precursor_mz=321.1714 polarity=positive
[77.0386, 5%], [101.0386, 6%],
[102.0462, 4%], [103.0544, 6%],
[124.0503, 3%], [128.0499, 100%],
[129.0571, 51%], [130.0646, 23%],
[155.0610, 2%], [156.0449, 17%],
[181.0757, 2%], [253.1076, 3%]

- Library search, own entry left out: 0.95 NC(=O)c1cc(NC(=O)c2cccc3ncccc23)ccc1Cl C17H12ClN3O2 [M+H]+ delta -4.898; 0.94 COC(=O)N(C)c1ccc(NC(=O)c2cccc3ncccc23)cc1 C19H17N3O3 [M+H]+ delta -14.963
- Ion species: [M+H]+
- What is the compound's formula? C19H20N4O
- Give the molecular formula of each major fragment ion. 156.0449 C10H6NO+; 130.0646 C9H8N+; 129.0571 C9H7N+; 128.0499 C9H6N+; 77.0386 C6H5+
- Please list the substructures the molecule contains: amide, benzene ring, pyridine, pyrazole
- Write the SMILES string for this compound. Cc1c(NC(=O)c2cncc3ccccc23)cnn1C1CCCC1
- Instrument: Bruker timsTOF Pro 2
- Energy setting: 60 eV
- Collision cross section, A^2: 185.8
